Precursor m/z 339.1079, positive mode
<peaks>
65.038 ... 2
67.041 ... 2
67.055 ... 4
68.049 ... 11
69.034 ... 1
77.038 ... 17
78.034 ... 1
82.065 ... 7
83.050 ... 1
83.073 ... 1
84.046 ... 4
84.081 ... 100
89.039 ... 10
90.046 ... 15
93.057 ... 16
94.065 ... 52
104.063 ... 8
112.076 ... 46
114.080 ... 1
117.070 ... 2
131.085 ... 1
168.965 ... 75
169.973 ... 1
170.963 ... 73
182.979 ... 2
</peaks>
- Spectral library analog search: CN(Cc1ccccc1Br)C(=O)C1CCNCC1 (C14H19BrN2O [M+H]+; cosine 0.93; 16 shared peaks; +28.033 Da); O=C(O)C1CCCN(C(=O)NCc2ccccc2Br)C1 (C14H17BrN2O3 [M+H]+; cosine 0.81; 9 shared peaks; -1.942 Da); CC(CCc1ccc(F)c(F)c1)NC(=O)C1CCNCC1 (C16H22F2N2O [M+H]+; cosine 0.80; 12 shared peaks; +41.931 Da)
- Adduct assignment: [M+H]+
- What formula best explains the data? C16H23BrN2O
- Substructures: amide, secondary amine, benzene ring, piperidine, aryl bromide
- Candidate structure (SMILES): c1(Br)ccccc1C(C)(C)CNC(=O)C1CCNCC1
- Proposed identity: N-[2-(2-bromophenyl)-2-methylpropyl]piperidine-4-carboxamide
- Instrument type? Bruker timsTOF Pro 2
- Which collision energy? 60 eV
- Collision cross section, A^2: 171.9
